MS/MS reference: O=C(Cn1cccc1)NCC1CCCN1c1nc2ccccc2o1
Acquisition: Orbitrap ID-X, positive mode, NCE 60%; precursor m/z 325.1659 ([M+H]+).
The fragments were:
+++ >30%: 80.0492 [C5H6N+]	147.0551 [C8H7N2O+]	201.1023 [C12H13N2O+]. ++ 5-30%: 67.0540 [C5H7+]	108.0441 [C6H6NO+]	135.0551 [C7H7N2O+]	173.0710 [C10H9N2O+]	218.1289 [C12H16N3O+]. + <5%: 53.0384 [C4H5+]	82.0648 [C5H8N+]	84.0805 [C5H10N+]	96.0805 [C6H10N+]	137.0708 [C7H9N2O+]	146.0962	213.1022.
